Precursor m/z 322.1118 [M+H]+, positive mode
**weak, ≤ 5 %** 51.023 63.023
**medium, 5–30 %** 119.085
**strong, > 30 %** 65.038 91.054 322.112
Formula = C17H15N5S
Fragments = 119.085 C9H11+; 91.054 C7H7+; 63.023 C5H3+
Smiles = CCC(c1ccccc1)c1nn2c(-c3ccccn3)nnc2s1
Instrument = Orbitrap ID-X, MSn scans merged into one pseudo-MS2
Collision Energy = NCE 20/40/45/60 merged
